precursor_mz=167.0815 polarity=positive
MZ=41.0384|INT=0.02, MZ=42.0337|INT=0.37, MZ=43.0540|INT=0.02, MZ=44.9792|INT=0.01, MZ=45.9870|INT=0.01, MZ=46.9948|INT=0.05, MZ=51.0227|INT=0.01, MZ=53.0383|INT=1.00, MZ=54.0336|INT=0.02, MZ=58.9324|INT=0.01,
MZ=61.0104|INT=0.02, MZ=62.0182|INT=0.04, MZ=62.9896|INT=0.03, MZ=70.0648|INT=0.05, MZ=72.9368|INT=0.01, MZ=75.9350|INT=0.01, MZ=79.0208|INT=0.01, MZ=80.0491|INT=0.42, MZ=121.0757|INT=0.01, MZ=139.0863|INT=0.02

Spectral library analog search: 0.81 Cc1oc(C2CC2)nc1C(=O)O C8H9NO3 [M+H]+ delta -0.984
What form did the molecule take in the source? [M+H]+
MolecularFormula: C8H10N2O2
Suggested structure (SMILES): Cc1nc(C)c(C(=O)O)nc1C
MS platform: Orbitrap ID-X
Energy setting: NCE 60%
